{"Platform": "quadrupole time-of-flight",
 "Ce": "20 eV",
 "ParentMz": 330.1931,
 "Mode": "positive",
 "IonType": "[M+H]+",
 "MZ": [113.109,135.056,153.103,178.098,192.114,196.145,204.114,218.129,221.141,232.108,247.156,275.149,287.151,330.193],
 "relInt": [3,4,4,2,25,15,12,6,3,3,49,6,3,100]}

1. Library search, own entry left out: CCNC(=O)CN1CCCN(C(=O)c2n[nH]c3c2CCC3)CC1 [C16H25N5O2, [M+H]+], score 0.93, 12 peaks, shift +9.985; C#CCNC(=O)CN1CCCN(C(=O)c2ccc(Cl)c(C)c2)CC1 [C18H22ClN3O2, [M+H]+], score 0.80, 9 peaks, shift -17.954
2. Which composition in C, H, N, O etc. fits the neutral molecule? C17H23N5O2
3. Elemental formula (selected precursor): C17H24N5O2+
4. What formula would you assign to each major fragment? 247.156 C13H19N4O+, 196.145 C10H18N3O+, 192.114 C10H14N3O+
5. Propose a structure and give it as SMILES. C#CCNC(=O)CN1CCCN(C(=O)c2n[nH]c3c2CCC3)CC1
